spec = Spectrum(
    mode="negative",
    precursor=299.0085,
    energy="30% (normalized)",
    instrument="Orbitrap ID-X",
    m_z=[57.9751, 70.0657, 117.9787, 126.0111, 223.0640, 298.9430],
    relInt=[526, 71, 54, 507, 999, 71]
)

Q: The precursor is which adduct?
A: [M-H]-
Q: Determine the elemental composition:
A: C12H13ClN2OS2
Q: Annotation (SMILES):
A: O=C(CCSC1=NCCS1)Nc1ccccc1Cl
